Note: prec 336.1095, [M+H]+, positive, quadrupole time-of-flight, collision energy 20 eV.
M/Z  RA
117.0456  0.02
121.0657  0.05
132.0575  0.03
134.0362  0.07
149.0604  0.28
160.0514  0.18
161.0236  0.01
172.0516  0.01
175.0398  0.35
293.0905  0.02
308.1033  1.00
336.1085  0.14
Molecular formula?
C17H13N5O3
Label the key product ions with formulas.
175.0398 C10H7O3+; 149.0604 C9H9O2+; 121.0657 C8H9O+
Deduced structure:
COc1cccc2cc(C(=O)Nc3cccc(-c4nnn[nH]4)c3)oc12
